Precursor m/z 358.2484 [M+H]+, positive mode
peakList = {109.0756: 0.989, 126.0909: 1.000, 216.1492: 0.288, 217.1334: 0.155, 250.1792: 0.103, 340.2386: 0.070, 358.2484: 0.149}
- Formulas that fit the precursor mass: C16H32ClN7 (+1.0 ppm), C21H31N3O2 (-1.4 ppm), C12H33FN7O2P (-1.7 ppm), C13H33ClFN7O (-2.2 ppm), C14H31N9S (-3.3 ppm); 11 CHNOPSFCl formulas within 5 ppm
- What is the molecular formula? C21H31N3O2
- Predicted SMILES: O=C(CC1CCCCC1)NC1CCC(C(=O)NCc2ccccn2)CC1
- Name: 4-(2-cyclohexylacetamido)-N-[(pyridin-2-yl)methyl]cyclohexane-1-carboxamide
- MS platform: Orbitrap ID-X
- Collision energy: NCE 30
